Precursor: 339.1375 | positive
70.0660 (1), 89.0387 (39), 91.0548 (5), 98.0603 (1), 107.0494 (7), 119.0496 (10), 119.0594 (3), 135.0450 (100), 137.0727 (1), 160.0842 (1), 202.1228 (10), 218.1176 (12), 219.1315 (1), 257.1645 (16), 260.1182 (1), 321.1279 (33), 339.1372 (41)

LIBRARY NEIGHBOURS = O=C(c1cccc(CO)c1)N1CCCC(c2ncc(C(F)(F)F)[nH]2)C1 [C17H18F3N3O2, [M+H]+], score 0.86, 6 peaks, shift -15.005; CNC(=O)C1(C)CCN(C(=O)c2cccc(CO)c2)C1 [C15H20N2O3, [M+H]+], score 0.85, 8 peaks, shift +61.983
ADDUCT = [M+H]+
NEUTRAL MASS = 338.1300
FORMULA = C16H22N2O4S
DIAGNOSTIC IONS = 91.0548 = benzyl/tropylium
SMILES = O=S1(=O)CCCN1C1CCCN(C(=O)c2cccc(CO)c2)C1
INSTRUMENT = Bruker timsTOF Pro 2
COLLISION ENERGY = stepped 20/40/60 eV
CCS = 175.2
